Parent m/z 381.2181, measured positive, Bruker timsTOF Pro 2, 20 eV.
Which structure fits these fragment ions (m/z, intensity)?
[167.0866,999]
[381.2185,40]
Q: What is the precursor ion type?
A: [M+H]+
Q: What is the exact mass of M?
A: 380.2100
Q: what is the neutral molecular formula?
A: C23H28N2O3
Q: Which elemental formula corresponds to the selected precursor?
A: C23H29N2O3+
Q: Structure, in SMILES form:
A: COC(=O)C1CCN(C(=O)CN(C)C(c2ccccc2)c2ccccc2)CC1
